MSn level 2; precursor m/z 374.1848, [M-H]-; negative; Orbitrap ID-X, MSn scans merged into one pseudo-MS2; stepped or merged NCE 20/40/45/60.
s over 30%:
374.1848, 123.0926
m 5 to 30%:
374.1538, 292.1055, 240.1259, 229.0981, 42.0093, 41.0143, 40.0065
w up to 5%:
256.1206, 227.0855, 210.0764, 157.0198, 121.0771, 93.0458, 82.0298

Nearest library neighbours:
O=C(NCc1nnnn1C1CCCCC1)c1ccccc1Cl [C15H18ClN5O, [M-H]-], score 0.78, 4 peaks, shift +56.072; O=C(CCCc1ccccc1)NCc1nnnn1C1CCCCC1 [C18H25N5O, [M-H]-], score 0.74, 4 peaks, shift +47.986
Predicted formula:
C18H25N5O4
How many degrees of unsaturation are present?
9
Top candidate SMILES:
COc1cc(C(=O)NCc2nnnn2C2CCCCC2)cc(OC)c1OC
